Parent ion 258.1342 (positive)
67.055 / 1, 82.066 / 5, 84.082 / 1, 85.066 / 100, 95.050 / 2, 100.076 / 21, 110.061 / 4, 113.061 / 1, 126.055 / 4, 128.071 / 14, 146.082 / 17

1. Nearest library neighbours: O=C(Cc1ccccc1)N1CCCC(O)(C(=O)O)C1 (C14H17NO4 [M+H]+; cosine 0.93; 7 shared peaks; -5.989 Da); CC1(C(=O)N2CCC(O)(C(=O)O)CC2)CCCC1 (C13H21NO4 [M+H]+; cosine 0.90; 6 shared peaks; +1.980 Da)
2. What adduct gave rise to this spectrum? [M+H]+
3. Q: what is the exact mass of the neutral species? 257.1263
4. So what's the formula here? C12H19NO5
5. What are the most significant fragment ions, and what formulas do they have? 146.082 C6H12NO3+; 128.071 C6H10NO2+; 126.055 C6H8NO2+; 110.061 C6H8NO+; 100.076 C5H10NO+; 85.066 C5H9O+; 82.066 C5H8N+
6. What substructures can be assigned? carboxylic acid; amide; alcohol; piperidine
7. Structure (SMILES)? CC1(C(=O)N2CCCC(O)(C(=O)O)C2)CCCO1
8. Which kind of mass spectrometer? Bruker timsTOF Pro 2
9. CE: 40 eV
10. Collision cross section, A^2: 153.9
